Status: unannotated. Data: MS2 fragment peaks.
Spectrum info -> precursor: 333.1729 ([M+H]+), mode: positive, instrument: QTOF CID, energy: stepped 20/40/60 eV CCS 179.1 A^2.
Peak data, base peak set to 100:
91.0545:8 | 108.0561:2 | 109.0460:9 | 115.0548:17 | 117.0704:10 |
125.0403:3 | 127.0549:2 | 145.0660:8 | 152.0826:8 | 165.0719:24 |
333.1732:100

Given [M+H]+, one obtains M = 333.1729 - 1.0073 = 332.1656 Da.
Of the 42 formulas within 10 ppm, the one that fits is C17H21FN4O2 (+2.3 ppm, RDBE 9).
Can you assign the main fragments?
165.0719 C10H10FO+, loss of C7H12N4O
125.0403 C7H6FO+, loss of C10H16N4O
117.0704 C9H9+, loss of C8H13FN4O2
115.0548 C9H7+, loss of C8H15FN4O2
109.0460 C7H6F+, loss of C10H16N4O2; fluorobenzyl
91.0545 C7H7+, loss of C10H15FN4O2; benzyl/tropylium
Fragment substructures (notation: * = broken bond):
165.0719 *Cc1cccc(OC2CC2)c1F
125.0403 *Cc1cccc(O*)c1F
109.0460 *Cc1cccc(*)c1F
Structure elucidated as Fc1c(CNCC2CCC(c3ncn[nH]3)O2)cccc1OC1CC1; its formula is C17H21FN4O2.
